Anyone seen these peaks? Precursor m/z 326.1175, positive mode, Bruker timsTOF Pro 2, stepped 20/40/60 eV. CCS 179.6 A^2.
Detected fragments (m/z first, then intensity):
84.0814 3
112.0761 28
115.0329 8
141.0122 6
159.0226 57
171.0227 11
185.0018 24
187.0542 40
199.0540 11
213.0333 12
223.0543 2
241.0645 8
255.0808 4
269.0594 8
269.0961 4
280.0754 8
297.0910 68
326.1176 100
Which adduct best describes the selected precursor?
[M+H]+
Monoisotopic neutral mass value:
325.1096
Formula, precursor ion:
C14H20N3O4S+
Major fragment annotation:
297.0910 C13H17N2O4S+, 269.0594 C11H13N2O4S+, 241.0645 C10H13N2O3S+, 213.0333 C8H9N2O3S+, 199.0540 C8H11N2O2S+, 187.0542 C7H11N2O2S+, 185.0018 C6H5N2O3S+, 112.0761 C6H10NO+
What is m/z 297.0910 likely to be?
C13H17N2O4S+
Identify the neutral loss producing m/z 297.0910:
CH3N
Give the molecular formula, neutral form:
C14H19N3O4S
double_bond_equivalents:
7
Functional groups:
ester, amide, lactam, thiazole
Which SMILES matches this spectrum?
CCOC(=O)c1sc(NC(=O)C2(C)CCC(=O)NC2)nc1C
Compound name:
ethyl 4-methyl-2-(3-methyl-6-oxopiperidine-3-amido)-1,3-thiazole-5-carboxylate
